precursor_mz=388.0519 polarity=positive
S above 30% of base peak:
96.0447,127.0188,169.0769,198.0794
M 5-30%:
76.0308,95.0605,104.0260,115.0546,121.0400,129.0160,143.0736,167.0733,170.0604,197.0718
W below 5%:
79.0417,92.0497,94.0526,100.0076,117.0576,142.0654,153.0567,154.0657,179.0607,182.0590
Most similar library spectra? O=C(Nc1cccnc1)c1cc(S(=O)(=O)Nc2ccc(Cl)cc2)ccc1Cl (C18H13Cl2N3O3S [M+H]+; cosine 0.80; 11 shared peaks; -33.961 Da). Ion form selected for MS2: [M+H]+. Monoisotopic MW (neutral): 387.0444. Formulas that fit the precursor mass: C18H14ClN3O3S (+0.5 ppm), C16H10FN5O4S (+2.2 ppm), C13H11F6N3O2S (-7.7 ppm); 189 CHNOPSFCl formulas within 10 ppm. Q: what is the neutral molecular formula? C18H14ClN3O3S. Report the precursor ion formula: C18H15ClN3O3S+. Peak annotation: 197.0718 C12H9N2O+, 169.0769 C11H9N2+, 121.0400 C6H5N2O+. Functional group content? amide, aniline nitrogen, sulfonamide, benzene ring, pyridine, aryl chloride. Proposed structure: O=C(Nc1cccnc1)c1cccc(S(=O)(=O)Nc2cccc(Cl)c2)c1. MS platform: Bruker timsTOF Pro 2. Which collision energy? 60 eV. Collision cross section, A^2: 188.8.
